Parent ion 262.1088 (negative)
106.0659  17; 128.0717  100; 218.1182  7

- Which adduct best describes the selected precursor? [M-H]-
- Candidate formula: C14H17NO4
- Assign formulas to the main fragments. 218.1182 C13H16NO2-; 128.0717 C6H10NO2-; 106.0659 C7H8N-
- Which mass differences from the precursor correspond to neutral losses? CO2 (carbon dioxide) to 218.1182
- What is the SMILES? COC(C(=O)Nc1ccc(C)c(C(=O)O)c1)C1CC1
- Instrument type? Bruker timsTOF Pro 2
- Which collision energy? 40 eV
- CCS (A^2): 172.6
